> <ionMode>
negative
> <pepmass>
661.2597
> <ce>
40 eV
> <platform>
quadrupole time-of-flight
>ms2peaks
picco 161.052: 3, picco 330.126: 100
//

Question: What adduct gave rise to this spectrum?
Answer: [2M-H]-
Question: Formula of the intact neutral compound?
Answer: C17H18FN3O3
Question: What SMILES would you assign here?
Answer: CC1CC(C(=O)O)CCN1C(=O)c1ccn(-c2ccc(F)cc2)n1
